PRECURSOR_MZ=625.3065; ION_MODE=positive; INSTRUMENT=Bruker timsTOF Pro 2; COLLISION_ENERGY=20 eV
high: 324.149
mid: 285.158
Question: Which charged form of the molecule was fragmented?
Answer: [2M+Na]+
Question: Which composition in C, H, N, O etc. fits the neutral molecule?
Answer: C17H20FN3O
